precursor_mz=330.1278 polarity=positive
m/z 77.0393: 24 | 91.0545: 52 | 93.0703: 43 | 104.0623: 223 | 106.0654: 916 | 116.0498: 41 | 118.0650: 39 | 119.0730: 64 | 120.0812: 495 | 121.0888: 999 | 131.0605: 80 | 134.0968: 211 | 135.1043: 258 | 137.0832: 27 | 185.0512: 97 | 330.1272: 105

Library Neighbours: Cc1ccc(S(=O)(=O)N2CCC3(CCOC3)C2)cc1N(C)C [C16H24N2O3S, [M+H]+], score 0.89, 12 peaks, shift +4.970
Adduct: [M+H]+
Candidate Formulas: C9H21ClFN7OS (+1.3 ppm), C17H19N3O2S (+2.2 ppm), C12H20ClN7S (+4.8 ppm), C9H24ClN7S2 (-5.4 ppm); 54 CHNOPSFCl formulas within 10 ppm
Formula: C17H19N3O2S
Diagnostic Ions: 91.0545 = benzyl/tropylium
Smiles: Cc1ccc(S(=O)(=O)NCc2cccc(C#N)c2)cc1N(C)C
Name: N-[(3-cyanophenyl)methyl]-3-(dimethylamino)-4-methylbenzene-1-sulfonamide
Instrument: Bruker timsTOF Pro 2
Collision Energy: 40 eV
Ccs: 171.1
